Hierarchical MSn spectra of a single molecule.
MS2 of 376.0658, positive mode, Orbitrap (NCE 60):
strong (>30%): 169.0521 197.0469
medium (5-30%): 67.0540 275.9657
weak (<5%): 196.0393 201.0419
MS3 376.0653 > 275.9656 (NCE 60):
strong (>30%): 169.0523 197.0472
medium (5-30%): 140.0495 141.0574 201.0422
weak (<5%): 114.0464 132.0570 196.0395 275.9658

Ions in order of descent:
C17H19BrN3O2+ -(C5H12N2)-> C12H7BrNO2+
{"adduct": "[M+H]+", "formula": "C17H18BrN3O2", "smiles": "NC(CNC(=O)c1cccnc1Oc1ccc(Br)cc1)C1CC1"}
